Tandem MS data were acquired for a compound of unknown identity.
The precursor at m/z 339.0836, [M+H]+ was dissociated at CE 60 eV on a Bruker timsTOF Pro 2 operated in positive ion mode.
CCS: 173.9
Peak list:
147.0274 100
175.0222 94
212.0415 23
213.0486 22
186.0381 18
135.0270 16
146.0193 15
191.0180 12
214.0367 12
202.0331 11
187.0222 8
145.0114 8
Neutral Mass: 338.0759
Fragments: 213.0486 C12H9N2S+, 186.0381 C11H8NS+, 175.0222 C10H7OS+, 147.0274 C9H7S+, 135.0270 C8H7S+
Formula: C15H18N2O3S2
Groups: amide, sulfone, primary amine, benzene ring, pyrrolidine, thiophene
Smiles: CS(=O)(=O)Cc1c(C(=O)N2CCC(N)C2)sc2ccccc12
